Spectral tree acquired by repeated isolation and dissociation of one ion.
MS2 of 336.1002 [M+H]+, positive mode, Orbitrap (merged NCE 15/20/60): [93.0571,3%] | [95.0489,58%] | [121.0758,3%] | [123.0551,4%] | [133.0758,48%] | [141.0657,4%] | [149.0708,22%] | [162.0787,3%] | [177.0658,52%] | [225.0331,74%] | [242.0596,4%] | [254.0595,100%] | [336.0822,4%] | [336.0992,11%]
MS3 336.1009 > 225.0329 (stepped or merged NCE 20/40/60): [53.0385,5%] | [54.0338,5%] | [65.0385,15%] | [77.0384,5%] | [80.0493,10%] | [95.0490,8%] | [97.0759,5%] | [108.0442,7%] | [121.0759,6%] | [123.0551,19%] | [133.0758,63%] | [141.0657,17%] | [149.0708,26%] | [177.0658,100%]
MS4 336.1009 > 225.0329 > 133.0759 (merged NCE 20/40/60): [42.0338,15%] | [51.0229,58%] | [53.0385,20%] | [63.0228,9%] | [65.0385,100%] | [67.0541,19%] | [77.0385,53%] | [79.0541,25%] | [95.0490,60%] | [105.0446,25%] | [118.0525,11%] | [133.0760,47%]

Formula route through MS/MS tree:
C15H18N3O4S+ -(C6H9NO)-> C9H9N2O3S+ -(CO3S)-> C8H9N2+
Question: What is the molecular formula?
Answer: C15H17N3O4S
Question: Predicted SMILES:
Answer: c1cc(CNS(=O)(=O)c2ccc(-c3n[nH]c(C)c3C)o2)oc1C
Question: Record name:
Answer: 5-(3,4-DIMETHYL-1H-PYRAZOL-5-YL)-N-[(5-METHYLFURAN-2-YL)METHYL]FURAN-2-SULFONAMIDE
